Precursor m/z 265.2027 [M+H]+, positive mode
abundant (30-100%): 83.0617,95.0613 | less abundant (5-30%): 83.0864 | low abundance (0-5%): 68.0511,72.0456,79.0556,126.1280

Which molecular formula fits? C14H24N4O
Which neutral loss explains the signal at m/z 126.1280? C6H9N3O
Enter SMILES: CCN(C(=O)NCc1c[nH]nc1C)C1CCCCC1
MS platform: Bruker timsTOF Pro 2
Collision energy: 60 eV
Collision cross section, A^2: 167.4
